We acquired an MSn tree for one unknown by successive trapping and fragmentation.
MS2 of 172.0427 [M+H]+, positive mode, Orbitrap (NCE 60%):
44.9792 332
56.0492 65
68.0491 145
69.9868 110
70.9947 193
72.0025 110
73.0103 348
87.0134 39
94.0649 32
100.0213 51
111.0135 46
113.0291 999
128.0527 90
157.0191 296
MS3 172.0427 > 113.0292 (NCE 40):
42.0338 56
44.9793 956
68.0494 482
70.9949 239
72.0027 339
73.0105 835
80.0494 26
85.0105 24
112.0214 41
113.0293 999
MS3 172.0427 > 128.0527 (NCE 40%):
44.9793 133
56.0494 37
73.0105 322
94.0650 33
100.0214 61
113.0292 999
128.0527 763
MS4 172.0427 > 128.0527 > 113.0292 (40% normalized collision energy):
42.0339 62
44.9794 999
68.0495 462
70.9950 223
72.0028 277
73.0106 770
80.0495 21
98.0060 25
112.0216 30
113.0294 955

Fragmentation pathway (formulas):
C7H10NO2S+ -(C2H3O2)-> C5H7NS+
C7H10NO2S+ -(CO2)-> C6H10NS+ -(CH3)-> C5H7NS+
Formula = C7H9NO2S
Smiles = CCc1nc(C)c(C(=O)O)s1
